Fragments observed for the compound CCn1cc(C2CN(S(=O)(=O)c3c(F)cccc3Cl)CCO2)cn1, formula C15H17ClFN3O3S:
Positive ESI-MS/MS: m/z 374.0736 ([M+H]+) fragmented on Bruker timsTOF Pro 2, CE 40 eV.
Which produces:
dominant (> 30 %):
192.953	181.122	150.104	125.072
intermediate (5–30 %):
180.114	144.986	139.087	137.096	128.991	123.093	121.077	109.077	107.061	97.077	95.061	84.045
Ion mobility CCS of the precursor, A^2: 179.1
